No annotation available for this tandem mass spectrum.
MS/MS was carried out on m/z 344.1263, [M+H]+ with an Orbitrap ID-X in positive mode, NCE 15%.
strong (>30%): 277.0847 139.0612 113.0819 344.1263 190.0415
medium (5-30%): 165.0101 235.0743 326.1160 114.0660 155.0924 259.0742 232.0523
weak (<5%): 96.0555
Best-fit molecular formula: C17H18ClN5O. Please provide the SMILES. O=C(CC(c1ccc(Cl)cc1)n1cccc1)NCc1ncn(C)n1.
